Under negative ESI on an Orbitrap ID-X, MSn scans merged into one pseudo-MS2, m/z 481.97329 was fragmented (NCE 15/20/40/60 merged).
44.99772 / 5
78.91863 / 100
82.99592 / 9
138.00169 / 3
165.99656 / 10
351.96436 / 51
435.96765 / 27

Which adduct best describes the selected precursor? [M+HCOO]-
Monoisotopic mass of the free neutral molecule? 436.9755
Elemental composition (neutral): C18H16BrNO3S2
Determine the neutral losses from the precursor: CH2O2 (formic acid from the adduct) to 435.96765
Annotated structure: COc1ccc(Br)c(C(=O)NCC(O)(c2ccsc2)c2cccs2)c1
